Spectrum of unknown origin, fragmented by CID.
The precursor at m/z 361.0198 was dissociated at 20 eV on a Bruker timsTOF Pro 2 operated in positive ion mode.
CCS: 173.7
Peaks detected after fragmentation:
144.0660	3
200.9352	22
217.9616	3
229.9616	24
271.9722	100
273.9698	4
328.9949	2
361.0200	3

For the [M+H]+ case the neutral comes to 361.0198 - 1.0073 = 360.0125 Da.
Elemental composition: C13H14BrFN2O4, +1.2 ppm, RDBE 7.
Candidate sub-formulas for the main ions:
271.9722 C10H8BrFNO2+, loss of C3H7NO2
229.9616 C8H6BrFNO+, loss of C5H9NO3
217.9616 C7H6BrFNO+, loss of C6H9NO3
200.9352 C7H3BrFO+, loss of C6H12N2O3
Give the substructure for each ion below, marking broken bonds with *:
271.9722 *C(=O)CCNC(=O)c1cc(F)ccc1Br
229.9616 *CNC(=O)c1cc(F)ccc1Br
217.9616 *NC(=O)c1cc(F)ccc1Br
200.9352 *C(=O)c1cc(F)ccc1Br
Solution: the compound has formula C13H14BrFN2O4 and SMILES COC(=O)CNC(=O)CCNC(=O)c1cc(F)ccc1Br.
